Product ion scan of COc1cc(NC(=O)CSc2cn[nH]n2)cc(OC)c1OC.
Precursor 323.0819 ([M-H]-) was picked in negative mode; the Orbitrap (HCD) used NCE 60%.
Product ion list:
less abundant (5-30%): 41.9980 [CNO-], 66.0092 [C2N3-], 98.9890 [C2HN3S-], 152.0344, 165.0059, 167.0578, 179.0215, 183.0111, 194.0449, 241.0404. abundant (>30%): 180.0293, 197.0267.
